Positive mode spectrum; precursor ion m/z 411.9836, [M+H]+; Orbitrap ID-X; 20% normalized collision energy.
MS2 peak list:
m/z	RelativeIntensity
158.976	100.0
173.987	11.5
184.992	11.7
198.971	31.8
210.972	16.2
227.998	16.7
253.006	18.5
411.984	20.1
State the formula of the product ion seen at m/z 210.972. C10H5Cl2O+. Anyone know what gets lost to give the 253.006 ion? C7H5Cl2. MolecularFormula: C19H13Cl4NO. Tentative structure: O=C1C(=Cc2ccc(Cl)c(Cl)c2)CNCC1=Cc1ccc(Cl)c(Cl)c1.
